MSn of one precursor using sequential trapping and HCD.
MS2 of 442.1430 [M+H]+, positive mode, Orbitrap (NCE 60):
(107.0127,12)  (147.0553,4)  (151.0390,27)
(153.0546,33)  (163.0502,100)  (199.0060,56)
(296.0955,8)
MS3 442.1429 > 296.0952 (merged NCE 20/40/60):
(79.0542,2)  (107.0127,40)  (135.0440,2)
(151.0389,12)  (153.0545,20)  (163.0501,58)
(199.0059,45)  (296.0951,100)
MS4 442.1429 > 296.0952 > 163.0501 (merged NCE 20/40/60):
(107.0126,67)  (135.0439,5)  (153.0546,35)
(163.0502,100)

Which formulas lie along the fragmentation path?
C22H24N3O5S+ -(C8H6N2O)-> C14H18NO4S+
- What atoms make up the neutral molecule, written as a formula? C22H23N3O5S
- Structure, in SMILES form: O=c1c2ccccc2ncn1CC1CCN(S(=O)(=O)c2ccc3c(c2)OCCO3)CC1
